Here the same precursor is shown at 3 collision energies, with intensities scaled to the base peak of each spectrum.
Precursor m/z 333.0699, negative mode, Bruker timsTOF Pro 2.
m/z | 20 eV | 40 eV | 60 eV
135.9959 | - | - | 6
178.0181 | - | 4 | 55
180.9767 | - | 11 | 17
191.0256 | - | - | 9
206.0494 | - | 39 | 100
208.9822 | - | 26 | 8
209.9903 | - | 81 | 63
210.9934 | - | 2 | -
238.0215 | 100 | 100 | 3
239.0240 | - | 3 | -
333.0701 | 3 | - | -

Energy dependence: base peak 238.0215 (C10H9ClN3S-) at low CE -> 206.0494 (C10H9ClN3-) at high CE.
Adduct	[M-H]-
Fragments	238.0215 C10H9ClN3S-; 209.9903 C8H5ClN3S-; 208.9822 C8H4ClN3S-; 206.0494 C10H9ClN3-; 178.0181 C8H5ClN3-
Formula	C14H15ClN6S
Smiles	CCn1c(SCCc2c[nH]nn2)nnc1-c1cccc(Cl)c1
